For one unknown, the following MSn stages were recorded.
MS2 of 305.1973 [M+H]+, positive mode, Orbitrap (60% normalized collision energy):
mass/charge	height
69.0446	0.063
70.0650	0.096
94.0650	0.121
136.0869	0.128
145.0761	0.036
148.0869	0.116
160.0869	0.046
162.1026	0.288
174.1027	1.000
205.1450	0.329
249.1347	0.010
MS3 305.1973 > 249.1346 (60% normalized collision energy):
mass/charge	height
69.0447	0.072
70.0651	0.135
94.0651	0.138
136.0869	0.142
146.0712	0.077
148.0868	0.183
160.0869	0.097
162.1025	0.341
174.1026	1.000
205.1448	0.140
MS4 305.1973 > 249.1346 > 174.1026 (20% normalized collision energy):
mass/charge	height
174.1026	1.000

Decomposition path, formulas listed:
C16H25N4O2+ -(C4H8)-> C12H17N4O2+ -(C2H5NO2)-> C10H12N3+
FORMULA	C16H24N4O2
SMILES	CN(C(=O)OC(C)(C)C)C1CN(c2cc3c(nn2)CCC3)C1
